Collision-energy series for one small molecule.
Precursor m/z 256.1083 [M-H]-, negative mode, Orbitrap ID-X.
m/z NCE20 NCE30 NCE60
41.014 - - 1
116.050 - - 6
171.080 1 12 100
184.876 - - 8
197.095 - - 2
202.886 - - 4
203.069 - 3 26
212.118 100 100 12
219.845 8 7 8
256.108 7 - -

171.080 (C10H9N3-) becomes the base peak at high energy, while 212.118 (C13H14N3-) holds that role at low energy.
Question: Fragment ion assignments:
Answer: 212.118 C13H14N3-, 171.080 C10H9N3-
Question: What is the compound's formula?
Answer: C14H15N3O2
Question: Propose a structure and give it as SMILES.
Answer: Cc1cccc(-c2nnc3n2CC(C(=O)O)CC3)c1
